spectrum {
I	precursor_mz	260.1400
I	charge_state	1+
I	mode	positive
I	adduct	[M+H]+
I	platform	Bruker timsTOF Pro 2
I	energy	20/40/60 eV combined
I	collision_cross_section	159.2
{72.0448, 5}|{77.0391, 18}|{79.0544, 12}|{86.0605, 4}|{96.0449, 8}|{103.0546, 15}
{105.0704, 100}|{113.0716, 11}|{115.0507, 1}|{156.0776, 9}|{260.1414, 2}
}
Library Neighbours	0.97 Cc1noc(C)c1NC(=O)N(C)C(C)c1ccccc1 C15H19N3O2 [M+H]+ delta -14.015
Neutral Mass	259.1321
Candidate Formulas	C7H17N9S (-0.2 ppm), C14H17N3O2 (+2.5 ppm), C11H21ClF3N (+4.9 ppm), C9H17F4N3O (+7.5 ppm); 12 CHNOPSFCl formulas within 10 ppm
Formula	C14H17N3O2
Diagnostic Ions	77.0391 = phenyl
Rdbe	8
Smiles	Cc1noc(C)c1NC(=O)NC(C)c1ccccc1
